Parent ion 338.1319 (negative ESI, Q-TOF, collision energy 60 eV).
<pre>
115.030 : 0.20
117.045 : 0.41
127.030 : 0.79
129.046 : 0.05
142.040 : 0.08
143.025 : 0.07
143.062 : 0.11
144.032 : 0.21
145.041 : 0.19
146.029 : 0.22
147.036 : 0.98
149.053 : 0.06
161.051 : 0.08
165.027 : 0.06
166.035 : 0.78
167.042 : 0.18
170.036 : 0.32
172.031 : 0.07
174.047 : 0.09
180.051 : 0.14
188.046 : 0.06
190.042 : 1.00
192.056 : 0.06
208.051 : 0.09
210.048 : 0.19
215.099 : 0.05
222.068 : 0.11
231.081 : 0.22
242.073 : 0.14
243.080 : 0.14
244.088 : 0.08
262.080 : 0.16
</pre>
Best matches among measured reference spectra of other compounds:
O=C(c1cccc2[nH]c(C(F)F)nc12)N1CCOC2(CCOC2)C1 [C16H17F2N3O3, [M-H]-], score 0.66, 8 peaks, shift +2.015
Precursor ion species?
[M-H]-
Neutral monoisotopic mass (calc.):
339.1394
Possible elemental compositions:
C16H19F2N3O3 (-0.8 ppm), C11H20ClF2N7O (+1.7 ppm), C16H22FN3O2S (-7.4 ppm); 51 CHNOPSFCl formulas within 10 ppm
State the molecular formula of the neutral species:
C16H19F2N3O3
Write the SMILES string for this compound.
O=C(NC1(CCO)CCOCC1)c1cccc2[nH]c(C(F)F)nc12
